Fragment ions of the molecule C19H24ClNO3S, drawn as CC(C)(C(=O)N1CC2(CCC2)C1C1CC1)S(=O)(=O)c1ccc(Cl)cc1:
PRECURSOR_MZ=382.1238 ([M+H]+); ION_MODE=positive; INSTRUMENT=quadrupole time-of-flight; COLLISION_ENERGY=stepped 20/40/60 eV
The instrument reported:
77.0393 = 110 [C6H5+];
79.0550 = 188 [C6H7+];
91.0549 = 64 [C7H7+];
93.0706 = 286 [C7H9+];
111.0002 = 47 [C6H4Cl+];
121.1021 = 403 [C9H13+];
130.9724 = 203 [C5H4ClS+];
153.0475 = 85;
158.9676 = 1000 [C6H4ClOS+];
207.1625 = 82 [C13H21NO+];
245.0039 = 141 [C10H10ClO3S+];
262.0308 = 83 [C10H13ClNO3S+]
Collision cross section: 186.1
